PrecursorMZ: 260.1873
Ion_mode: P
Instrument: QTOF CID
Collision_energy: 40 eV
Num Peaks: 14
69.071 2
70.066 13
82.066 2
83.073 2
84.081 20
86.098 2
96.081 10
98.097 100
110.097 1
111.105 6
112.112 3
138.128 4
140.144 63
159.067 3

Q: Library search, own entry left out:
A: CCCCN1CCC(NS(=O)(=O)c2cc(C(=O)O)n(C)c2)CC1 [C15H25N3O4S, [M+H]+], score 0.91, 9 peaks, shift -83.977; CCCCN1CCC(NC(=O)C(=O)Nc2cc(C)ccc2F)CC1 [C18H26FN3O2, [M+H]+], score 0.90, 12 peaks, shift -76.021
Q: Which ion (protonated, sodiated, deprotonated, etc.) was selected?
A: [M+H]+
Q: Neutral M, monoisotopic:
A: 259.1797
Q: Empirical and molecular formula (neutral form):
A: C14H21N5
Q: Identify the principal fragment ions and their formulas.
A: 140.144 C9H18N+; 98.097 C6H12N+; 84.081 C5H10N+
Q: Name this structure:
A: 5-[(1-butylpiperidin-4-yl)amino]pyrazine-2-carbonitrile
Q: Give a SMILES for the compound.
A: CCCCN1CCC(Nc2cnc(C#N)cn2)CC1
